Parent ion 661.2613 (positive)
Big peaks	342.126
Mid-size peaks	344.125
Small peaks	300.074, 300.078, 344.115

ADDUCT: [2M+Na]+
NEUTRAL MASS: 319.1354
FORMULA: C16H21N3O2S
INSTRUMENT: Bruker timsTOF Pro 2
COLLISION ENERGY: 40 eV
CCS: 255.6
